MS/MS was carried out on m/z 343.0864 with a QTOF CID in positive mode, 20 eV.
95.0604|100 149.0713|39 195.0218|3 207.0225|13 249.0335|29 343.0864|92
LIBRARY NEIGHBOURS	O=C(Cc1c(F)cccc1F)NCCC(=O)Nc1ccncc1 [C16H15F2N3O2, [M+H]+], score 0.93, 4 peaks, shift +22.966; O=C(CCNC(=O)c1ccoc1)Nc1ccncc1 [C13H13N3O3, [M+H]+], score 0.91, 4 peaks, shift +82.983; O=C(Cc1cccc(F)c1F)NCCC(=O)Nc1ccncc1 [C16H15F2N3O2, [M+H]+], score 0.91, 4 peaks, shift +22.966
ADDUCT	[M+H]+
FORMULA	C16H14N4O3S
FRAGMENTS	249.0335 C11H9N2O3S+; 207.0225 C9H7N2O2S+; 149.0713 C8H9N2O+; 95.0604 C5H7N2+
RDBE	12
GROUPS	amide, pyridine, furan, thiazole
SMILES	O=C(CCNC(=O)c1csc(-c2ccoc2)n1)Nc1ccncc1
